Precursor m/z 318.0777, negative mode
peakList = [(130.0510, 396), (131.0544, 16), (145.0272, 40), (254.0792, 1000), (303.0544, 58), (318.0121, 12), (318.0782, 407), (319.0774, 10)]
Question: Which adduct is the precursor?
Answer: [M-H]-
Question: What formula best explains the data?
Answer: C14H16F3NO2S
Question: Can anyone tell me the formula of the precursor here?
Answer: C14H15F3NO2S-
Question: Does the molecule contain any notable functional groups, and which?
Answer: amide; benzene ring; trifluoromethyl
Question: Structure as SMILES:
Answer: CS(=O)C1(CNC(=O)c2cccc(C(F)(F)F)c2)CCC1
Question: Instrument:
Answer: Bruker timsTOF Pro 2
Question: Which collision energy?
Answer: 20 eV
Question: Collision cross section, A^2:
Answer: 180.6
